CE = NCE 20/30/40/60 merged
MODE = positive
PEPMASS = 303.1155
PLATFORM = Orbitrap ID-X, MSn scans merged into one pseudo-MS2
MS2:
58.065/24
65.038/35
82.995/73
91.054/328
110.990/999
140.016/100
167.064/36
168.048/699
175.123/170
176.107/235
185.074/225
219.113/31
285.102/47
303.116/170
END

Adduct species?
[M+H]+
Neutral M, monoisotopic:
302.1089
Formula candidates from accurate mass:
C11H19ClN6S (+0.6 ppm), C16H18N2O2S (-2.2 ppm), C14H12F2N6 (-3.1 ppm); 24 CHNOPSFCl formulas within 5 ppm
What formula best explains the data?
C16H18N2O2S
Tentative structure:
O=C(Cc1ccccc1)NCCCNC(=O)c1cccs1
